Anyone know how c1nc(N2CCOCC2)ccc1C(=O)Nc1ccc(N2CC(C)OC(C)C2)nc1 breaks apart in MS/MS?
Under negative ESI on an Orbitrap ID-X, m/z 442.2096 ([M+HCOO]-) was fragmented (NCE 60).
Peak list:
30-100%: 94.0292. 5-30%: 76.0187 [C5H2N-] 135.0193 163.0870 [C9H11N2O-] 310.1295 [C16H16N5O2-] 322.1302 [C17H16N5O2-].
